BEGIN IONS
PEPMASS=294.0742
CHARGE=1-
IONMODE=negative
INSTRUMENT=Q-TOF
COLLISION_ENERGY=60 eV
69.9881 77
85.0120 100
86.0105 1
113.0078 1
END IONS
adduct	[M-H]-
formula	C13H17N3OS2
precursor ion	C13H16N3OS2-
rdbe	7
groups	amide, thiophene
smiles	CCc1nnsc1C(=O)NC(c1cccs1)C(C)C
name	4-ethyl-N-[2-methyl-1-(thiophen-2-yl)propyl]-1,2,3-thiadiazole-5-carboxamide
